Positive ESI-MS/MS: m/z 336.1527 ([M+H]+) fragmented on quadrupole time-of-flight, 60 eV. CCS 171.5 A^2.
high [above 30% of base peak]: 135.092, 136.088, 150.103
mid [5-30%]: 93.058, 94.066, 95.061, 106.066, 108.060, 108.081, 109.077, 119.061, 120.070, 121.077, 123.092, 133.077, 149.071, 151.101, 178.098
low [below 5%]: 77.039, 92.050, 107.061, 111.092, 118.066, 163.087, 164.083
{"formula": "C17H19F2N3O2", "smiles": "CC(Oc1ccc(F)c(F)c1)C(=O)NC1CCCc2nn(C)cc21"}
